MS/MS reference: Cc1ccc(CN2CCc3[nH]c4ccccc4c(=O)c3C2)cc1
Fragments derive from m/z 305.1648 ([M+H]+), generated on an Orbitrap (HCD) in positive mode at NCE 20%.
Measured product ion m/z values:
msms:
  105.070: 1.000
  199.087: 0.846
  305.165: 0.758
  134.096: 0.630
  201.102: 0.445
  172.076: 0.165
  303.150: 0.034
  186.092: 0.024
